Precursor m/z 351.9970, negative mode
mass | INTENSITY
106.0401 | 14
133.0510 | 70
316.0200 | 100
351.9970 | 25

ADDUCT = [M+Cl]-
FORMULA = C13H12BrN5
FRAGMENTS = 316.0200 C13H11BrN5-
NEUTRAL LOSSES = ClH (hydrogen chloride) to 316.0200
RDBE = 10
SMILES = Cc1nnc2ccc(NCc3ccc(Br)cc3)nn12
INSTRUMENT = Orbitrap ID-X
COLLISION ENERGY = merged NCE 15/20/60
